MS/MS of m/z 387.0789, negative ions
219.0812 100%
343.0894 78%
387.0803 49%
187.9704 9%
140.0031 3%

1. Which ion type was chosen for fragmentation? [M-H]-
2. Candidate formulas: C16H21ClN2O5S (+0.5 ppm), C9H18ClF5N6OS (-2.5 ppm), C16H21ClF4O2S (-6.5 ppm); 190 CHNOPSFCl formulas within 10 ppm
3. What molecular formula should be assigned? C16H21ClN2O5S
4. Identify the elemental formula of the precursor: C16H20ClN2O5S-
5. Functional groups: carboxylic acid, tertiary amine, sulfonamide, benzene ring, piperidine, morpholine, aryl chloride
6. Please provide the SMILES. Cc1c(C(=O)O)cc(Cl)cc1S(=O)(=O)N1CCC2OCCN(C)C2C1
7. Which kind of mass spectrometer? Bruker timsTOF Pro 2
8. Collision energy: 20 eV
9. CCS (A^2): 185.9
